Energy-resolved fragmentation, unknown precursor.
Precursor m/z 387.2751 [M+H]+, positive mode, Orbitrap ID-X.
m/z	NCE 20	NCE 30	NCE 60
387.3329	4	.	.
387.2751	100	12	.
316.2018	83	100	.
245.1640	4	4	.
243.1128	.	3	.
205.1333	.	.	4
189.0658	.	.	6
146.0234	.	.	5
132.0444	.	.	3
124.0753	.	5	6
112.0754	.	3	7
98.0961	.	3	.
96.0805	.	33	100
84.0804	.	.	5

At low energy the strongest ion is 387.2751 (C22H35N4O2+), but at high energy 96.0805 (C6H10N+) outgrows it.
Fragments: 316.2018 C18H26N3O2+; 96.0805 C6H10N+
Formula: C22H34N4O2
Smiles: CCN(CC)C(=O)c1cccc(NC(=O)CN2CCCC(N3CCCC3)C2)c1
